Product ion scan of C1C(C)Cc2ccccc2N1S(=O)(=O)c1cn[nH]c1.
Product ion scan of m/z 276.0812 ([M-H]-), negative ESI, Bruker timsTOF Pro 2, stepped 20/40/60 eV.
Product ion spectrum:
abundant (over 30%): 129.984,276.081 | less abundant (5 to 30%): 66.023,82.018
